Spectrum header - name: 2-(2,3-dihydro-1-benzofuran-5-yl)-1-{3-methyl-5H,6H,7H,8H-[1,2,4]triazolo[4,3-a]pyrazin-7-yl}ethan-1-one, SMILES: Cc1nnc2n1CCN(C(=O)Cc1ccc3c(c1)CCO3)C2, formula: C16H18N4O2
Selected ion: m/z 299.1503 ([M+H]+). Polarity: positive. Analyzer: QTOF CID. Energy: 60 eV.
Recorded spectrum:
77.0390 [188] C6H5+ | 79.0546 [198] C6H7+ | 84.0560 [32] C3H6N3+ | 96.0562 [92] C4H6N3+ | 103.0547 [177] C8H7+ | 105.0703 [305] C8H9+ | 110.0716 [28] C5H8N3+ | 115.0545 [54] C9H7+ | 133.0656 [999] C9H9O+
